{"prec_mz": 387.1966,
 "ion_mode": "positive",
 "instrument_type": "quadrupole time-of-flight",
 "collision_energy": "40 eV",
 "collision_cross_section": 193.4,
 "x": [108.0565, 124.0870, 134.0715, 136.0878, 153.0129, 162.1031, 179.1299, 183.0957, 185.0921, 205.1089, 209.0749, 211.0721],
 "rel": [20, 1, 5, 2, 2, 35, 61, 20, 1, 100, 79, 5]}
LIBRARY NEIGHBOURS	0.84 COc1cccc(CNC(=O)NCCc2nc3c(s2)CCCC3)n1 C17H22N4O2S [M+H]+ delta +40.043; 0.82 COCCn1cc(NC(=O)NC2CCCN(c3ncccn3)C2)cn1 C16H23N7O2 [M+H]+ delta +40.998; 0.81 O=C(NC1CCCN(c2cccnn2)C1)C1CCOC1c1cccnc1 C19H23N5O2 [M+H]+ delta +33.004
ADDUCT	[M+H]+
CANDIDATE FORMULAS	C16H35O6PS (+0.3 ppm), C19H26N6OS (+1.1 ppm), C10H25F2N10O2P (+6.6 ppm), C19H31FN2OS2 (+8.1 ppm); 82 CHNOPSFCl formulas within 10 ppm
FORMULA	C19H26N6OS
FRAGMENTS	209.0749 C10H13N2OS+; 205.1089 C10H13N4O+; 183.0957 C9H15N2S+; 179.1299 C9H15N4+; 162.1031 C9H12N3+
SMILES	CCC1CCc2nc(NC(=O)NC3CCN(c4cccnn4)CC3)sc2C1
